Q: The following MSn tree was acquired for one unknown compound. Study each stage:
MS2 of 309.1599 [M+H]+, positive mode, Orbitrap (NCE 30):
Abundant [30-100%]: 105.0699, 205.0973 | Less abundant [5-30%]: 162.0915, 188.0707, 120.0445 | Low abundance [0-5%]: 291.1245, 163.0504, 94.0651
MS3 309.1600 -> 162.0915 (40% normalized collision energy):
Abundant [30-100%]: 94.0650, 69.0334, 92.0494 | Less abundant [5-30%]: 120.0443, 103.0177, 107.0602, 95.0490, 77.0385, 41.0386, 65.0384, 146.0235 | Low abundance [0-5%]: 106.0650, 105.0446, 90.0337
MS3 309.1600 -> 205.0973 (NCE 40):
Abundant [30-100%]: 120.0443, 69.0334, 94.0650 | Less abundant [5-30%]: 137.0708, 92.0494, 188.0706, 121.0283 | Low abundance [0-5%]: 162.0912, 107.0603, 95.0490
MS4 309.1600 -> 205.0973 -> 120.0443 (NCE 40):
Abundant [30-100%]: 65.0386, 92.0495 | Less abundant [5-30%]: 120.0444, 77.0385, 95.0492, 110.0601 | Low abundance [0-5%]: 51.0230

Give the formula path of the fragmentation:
C19H21N2O2+ -(C9H9NO)-> C10H12NO+
C19H21N2O2+ -(C8H8)-> C11H13N2O2+ -(C4H7NO)-> C7H6NO+
State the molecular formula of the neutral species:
C19H20N2O2
Suggested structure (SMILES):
C1CC1C(=O)Nc1ccc(C(=O)NC(C)c2ccccc2)cc1
